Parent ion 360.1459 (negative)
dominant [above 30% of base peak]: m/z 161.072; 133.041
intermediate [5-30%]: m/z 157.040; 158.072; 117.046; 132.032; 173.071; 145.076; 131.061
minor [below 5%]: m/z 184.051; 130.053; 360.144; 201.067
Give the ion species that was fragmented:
[M-H]-
Formulas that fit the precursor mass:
C20H19N5O2 (-1.9 ppm), C10H22F3N7O2S (+6.6 ppm), C19H24ClN3O2 (-7.0 ppm); 67 CHNOPSFCl formulas within 10 ppm
Which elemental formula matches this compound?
C20H19N5O2
Structure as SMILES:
CCn1c(=O)n(CC(=O)Nc2cccc(-n3cccn3)c2)c2ccccc21
Which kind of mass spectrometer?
Bruker timsTOF Pro 2
Collision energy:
40 eV
CCS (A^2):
213.7
